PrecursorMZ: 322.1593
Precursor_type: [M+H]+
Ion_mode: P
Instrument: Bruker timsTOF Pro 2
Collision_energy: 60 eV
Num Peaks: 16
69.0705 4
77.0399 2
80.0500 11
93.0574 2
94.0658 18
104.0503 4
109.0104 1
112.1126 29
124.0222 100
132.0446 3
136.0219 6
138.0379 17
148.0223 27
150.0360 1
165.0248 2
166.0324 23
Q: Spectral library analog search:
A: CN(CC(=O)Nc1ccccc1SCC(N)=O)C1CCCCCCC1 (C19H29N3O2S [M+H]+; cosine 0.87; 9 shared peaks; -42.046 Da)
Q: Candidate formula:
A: C16H23N3O2S
Q: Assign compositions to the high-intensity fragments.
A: 148.0223 C8H6NS+, 124.0222 C6H6NS+, 112.1126 C7H14N+
Q: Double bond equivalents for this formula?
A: 7
Q: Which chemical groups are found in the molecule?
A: amide; tertiary amine; thioether; benzene ring
Q: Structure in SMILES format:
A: c1cccc(SCC(N)=O)c1NC(=O)CN(C)C1CCCC1
